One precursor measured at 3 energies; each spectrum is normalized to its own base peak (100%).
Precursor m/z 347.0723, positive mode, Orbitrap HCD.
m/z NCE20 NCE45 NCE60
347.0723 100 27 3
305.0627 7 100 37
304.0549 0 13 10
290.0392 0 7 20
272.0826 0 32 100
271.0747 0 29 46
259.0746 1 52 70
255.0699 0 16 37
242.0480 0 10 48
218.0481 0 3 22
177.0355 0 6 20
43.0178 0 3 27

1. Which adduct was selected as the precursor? [M+H]+
2. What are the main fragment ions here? 305.0627 C14H14ClN4S+; 259.0746 C13H12ClN4+; 255.0699 C13H11N4S+; 242.0480 C13H9ClN3+; 177.0355 C8H7N3S+; 43.0178 C2H3O+
3. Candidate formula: C16H15ClN4OS
4. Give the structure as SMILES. CC(=O)CSc1nnc(C)c2c(C)n(-c3ccccc3Cl)nc12
